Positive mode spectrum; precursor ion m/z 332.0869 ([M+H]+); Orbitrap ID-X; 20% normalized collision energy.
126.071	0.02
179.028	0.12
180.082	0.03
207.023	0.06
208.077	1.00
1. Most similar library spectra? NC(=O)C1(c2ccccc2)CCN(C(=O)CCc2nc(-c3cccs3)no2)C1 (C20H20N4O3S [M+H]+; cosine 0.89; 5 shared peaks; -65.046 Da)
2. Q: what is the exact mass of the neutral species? 331.0791
3. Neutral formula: C16H14FN3O2S
4. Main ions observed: 207.023 C9H7N2O2S+; 180.082 C10H11FNO+; 179.028 C8H7N2OS+
5. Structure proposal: CN(C(=O)CCc1nc(-c2cccs2)no1)c1ccccc1F
